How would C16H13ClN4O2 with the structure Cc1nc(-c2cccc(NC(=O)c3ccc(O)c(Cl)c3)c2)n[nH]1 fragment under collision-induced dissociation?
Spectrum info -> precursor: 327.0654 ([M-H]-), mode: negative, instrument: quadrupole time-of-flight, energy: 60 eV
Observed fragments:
peak_mz  Rel. Int.
90.0344  9
91.0192  9
103.0434  8
115.0302  15
125.9871  10
126.9957  68
130.0539  54
143.0603  11
146.0714  27
156.0332  13
156.0569  16
172.0752  14
173.0838  100
191.0614  17
199.0630  83
206.0495  18
207.0565  10
219.0576  25
220.0647  30
235.0519  25
